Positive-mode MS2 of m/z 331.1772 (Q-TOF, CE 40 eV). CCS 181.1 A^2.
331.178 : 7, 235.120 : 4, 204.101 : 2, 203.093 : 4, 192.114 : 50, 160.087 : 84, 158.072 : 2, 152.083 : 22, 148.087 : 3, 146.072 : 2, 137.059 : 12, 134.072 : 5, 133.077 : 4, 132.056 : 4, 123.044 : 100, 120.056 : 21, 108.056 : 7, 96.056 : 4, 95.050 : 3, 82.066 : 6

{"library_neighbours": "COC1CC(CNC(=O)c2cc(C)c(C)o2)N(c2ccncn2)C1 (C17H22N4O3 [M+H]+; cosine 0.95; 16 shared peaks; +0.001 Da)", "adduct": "[M+H]+", "candidate_formulas": "C17H22N4O3 (+2.2 ppm), C15H24F2N4S (+2.9 ppm), C12H22F4N4O2 (+6.2 ppm), C14H23F5N2O (-9.5 ppm); 39 CHNOPSFCl formulas within 10 ppm", "formula": "C17H22N4O3", "fragments": "192.114 C10H14N3O+, 160.087 C9H10N3+, 152.083 C7H10N3O+, 137.059 C8H9O2+, 123.044 C7H7O2+, 120.056 C6H6N3+, 108.056 C5H6N3+, 82.066 C5H8N+", "smiles": "CCc1ccoc1C(=O)NCC1CC(OC)CN1c1ccncn1"}
